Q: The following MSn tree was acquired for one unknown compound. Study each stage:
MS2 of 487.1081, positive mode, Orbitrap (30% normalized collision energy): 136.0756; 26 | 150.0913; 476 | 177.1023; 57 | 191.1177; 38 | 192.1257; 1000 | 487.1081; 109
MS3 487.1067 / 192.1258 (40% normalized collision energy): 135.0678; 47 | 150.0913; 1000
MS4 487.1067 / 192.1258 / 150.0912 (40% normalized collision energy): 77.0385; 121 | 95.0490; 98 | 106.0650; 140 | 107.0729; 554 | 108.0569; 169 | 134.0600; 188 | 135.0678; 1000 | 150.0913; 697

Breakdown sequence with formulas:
C20H22F3N4O3S2+, minus C9H6F3N2O2S2 gives C11H16N2O+, minus C2H4N gives C9H12NO+
1. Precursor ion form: [M+H]+
2. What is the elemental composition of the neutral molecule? C20H21F3N4O3S2
3. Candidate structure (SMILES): c1c(OC)cccc1N1CCN(S(=O)(=O)c2cc(-c3cc(C(F)(F)F)[nH]n3)sc2C)CC1
4. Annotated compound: 1-(3-METHOXYPHENYL)-4-({2-METHYL-5-[5-(TRIFLUOROMETHYL)-1H-PYRAZOL-3-YL]THIOPHEN-3-YL}SULFONYL)PIPERAZINE
